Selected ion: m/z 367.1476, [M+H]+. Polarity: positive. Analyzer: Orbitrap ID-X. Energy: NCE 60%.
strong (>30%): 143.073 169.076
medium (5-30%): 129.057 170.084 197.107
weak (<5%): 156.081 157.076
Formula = C21H22N2O2S
Smiles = c1ccc2c(N3CCCC3)c(S(=O)(=O)c3ccc(C)c(C)c3)cnc2c1
Name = 3-(3,4-dimethylbenzenesulfonyl)-4-(pyrrolidin-1-yl)quinoline
